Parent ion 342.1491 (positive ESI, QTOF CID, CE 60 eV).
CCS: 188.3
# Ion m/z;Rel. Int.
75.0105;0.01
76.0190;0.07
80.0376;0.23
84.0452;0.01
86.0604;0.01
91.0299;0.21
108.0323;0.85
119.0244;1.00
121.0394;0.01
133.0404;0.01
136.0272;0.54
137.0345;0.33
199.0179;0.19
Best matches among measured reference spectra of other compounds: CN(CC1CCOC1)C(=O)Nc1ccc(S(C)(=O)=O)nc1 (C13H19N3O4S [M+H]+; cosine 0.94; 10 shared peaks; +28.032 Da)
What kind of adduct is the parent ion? [M+H]+
Which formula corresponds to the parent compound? C15H23N3O4S
The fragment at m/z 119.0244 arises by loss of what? C9H21NO3S
RDBE: 6
Give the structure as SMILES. CC(C)C1CN(C(=O)Nc2ccc(S(C)(=O)=O)nc2)CCCO1
Identified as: N-(6-methanesulfonylpyridin-3-yl)-2-(propan-2-yl)-1,4-oxazepane-4-carboxamide
